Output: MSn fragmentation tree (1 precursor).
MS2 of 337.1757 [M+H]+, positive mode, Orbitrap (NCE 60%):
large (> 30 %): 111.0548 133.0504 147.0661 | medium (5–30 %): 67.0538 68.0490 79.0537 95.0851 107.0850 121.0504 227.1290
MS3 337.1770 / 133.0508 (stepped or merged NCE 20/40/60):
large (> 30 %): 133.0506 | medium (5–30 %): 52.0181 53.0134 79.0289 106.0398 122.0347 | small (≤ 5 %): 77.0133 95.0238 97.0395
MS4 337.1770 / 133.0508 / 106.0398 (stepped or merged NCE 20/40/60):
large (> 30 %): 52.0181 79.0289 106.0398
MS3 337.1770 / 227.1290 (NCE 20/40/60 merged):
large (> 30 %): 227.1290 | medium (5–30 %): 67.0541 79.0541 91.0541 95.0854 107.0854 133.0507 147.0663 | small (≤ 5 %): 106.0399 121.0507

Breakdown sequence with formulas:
C18H21N6O+, minus C12H16N2O gives C6H5N4+, minus CHN gives C5H4N3+
C18H21N6O+, minus C5H6N2O gives C13H15N4+
Neutral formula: C18H20N6O
Which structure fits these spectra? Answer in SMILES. C12(COc3nccc(C)n3)CCCC1CN(c1nccc(C#N)n1)C2
